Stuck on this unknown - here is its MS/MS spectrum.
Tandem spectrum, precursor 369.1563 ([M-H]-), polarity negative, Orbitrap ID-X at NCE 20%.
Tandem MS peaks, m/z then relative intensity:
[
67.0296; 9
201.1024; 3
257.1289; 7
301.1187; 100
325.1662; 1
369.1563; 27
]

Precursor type [M-H]-; M(neutral) = 369.1563 + 1.0073 = 370.1636 Da.
39 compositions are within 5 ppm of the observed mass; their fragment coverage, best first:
C11H26N6O6S +0.3 ppm, 100%
C14H23ClN8O2 +0.9 ppm, 100%
C13H23N8O3P +1.4 ppm, 100%
C19H22N4O4 -1.4 ppm, 100%
C12H22N10O2S -3.3 ppm, 100%
Candidate C19H22N4O4 preferred (-1.4 ppm, RDBE 11); candidates such as C11H26N6O6S achieve the same coverage only with more heteroatom kinds.
Main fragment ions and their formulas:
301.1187 C16H17N2O4-, loss of C3H4N2
257.1289 C15H17N2O2-, loss of C4H4N2O2
67.0296 C3H3N2-, loss of C16H18N2O4
Q: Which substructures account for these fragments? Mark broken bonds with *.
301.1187 *CCC(=O)Nc1cccc(C(=O)N2CCCCC2C(=O)O)c1
257.1289 *CCC(=O)Nc1cccc(C(=O)N2CCCCC2*)c1
67.0296 *n1ccnc1
All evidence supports C19H22N4O4 with the connectivity O=C(CCn1ccnc1)Nc1cccc(C(=O)N2CCCCC2C(=O)O)c1.
